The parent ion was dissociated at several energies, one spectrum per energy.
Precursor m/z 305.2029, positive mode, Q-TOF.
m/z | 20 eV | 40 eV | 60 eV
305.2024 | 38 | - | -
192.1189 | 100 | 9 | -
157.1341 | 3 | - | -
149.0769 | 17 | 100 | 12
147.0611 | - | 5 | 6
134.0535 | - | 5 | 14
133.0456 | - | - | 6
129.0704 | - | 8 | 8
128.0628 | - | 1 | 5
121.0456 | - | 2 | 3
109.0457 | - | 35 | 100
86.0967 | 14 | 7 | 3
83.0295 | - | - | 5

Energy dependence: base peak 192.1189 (C12H15FN+) at low CE -> 109.0457 (C7H6F+) at high CE.
{"adduct": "[M+H]+", "fragments": "192.1189 C12H15FN+; 149.0769 C10H10F+; 134.0535 C9H7F+; 109.0457 C7H6F+; 86.0967 C5H12N+", "formula": "C18H25FN2O", "name": "(2S)-2-{[3-(4-fluorophenyl)cyclobutyl]amino}-1-(piperidin-1-yl)propan-1-one", "smiles": "CC(NC1CC(c2ccc(F)cc2)C1)C(=O)N1CCCCC1"}
